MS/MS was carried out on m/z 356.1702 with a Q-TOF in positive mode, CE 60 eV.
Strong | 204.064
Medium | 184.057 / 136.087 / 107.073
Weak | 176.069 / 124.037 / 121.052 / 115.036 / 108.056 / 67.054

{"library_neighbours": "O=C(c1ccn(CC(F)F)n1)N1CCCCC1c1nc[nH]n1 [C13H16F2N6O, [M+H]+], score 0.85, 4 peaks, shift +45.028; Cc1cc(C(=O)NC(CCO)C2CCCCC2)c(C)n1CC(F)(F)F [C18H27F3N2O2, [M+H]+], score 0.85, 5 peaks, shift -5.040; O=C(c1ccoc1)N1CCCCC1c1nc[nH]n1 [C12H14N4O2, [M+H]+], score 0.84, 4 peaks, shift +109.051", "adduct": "[M+H]+", "neutral_mass": "355.1620", "formula": "C16H20F3N5O", "precursor_ion": "C16H21F3N5O+", "fragments": "204.064 C9H9F3NO+; 184.057 C9H8F2NO+; 136.087 C7H10N3+", "smiles": "C(CNC(=O)c1cc(C)n(CC(F)(F)F)c1C)c1nnc2n1CCC2"}
